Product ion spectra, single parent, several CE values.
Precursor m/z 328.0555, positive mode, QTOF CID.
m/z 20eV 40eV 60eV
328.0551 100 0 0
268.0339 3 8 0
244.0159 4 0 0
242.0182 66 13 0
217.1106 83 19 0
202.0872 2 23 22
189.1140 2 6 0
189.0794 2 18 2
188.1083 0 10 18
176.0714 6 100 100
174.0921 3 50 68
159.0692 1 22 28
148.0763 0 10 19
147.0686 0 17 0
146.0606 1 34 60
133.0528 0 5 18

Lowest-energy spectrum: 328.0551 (C14H19BrNO3+) on top. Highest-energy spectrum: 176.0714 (C10H10NO2+) on top.
Adduct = [M+H]+
Formula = C14H18BrNO3
Smiles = COC(C)C(=O)N1CC(C)(C)Oc2cc(Br)ccc21
Name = 1-(7-bromo-2,2-dimethyl-3,4-dihydro-2H-1,4-benzoxazin-4-yl)-2-methoxypropan-1-one
